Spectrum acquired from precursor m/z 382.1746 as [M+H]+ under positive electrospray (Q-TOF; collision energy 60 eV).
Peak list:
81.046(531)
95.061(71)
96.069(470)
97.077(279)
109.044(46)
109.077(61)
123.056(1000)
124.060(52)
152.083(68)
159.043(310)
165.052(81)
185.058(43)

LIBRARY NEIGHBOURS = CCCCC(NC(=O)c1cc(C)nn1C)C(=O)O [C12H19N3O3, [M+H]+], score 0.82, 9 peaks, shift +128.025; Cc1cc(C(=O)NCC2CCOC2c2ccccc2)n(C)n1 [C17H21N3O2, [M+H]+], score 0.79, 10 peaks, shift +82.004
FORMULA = C19H22F3N3O2
FRAGMENTS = 185.058 C10H8F3+, 109.044 C7H6F+, 97.077 C5H9N2+, 96.069 C5H8N2+
SMILES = Cc1cc(C(=O)NCC2(c3cccc(C(F)(F)F)c3)CCOCC2)n(C)n1
